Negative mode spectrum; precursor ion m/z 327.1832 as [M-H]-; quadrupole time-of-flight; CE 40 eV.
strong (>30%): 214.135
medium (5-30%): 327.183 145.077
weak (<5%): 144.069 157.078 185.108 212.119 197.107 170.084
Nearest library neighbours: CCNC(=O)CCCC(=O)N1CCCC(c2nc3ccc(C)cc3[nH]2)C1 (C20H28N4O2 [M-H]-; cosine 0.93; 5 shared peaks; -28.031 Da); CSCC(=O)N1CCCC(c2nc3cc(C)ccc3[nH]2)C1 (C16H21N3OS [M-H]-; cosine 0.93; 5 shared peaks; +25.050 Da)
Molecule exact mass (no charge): 328.1899
Formula: C18H24N4O2
Fragment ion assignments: 214.135 C13H16N3-; 185.108 C12H13N2-; 157.078 C10H9N2-; 145.077 C9H9N2-; 144.069 C9H8N2-
Predicted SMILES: Cc1ccc2[nH]c(C3CCCN(C(=O)N4CCOCC4)C3)nc2c1
